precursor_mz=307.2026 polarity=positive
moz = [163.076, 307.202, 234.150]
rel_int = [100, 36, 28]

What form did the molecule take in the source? [M+H]+. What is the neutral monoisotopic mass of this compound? 306.1943. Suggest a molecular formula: C17H26N2O3. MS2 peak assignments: 234.150 C14H20NO2+; 163.076 C10H11O2+. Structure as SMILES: CC(C)C(NCc1cccc2c1OCCCO2)C(=O)N(C)C. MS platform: Bruker timsTOF Pro 2. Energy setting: 20 eV. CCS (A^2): 171.6.
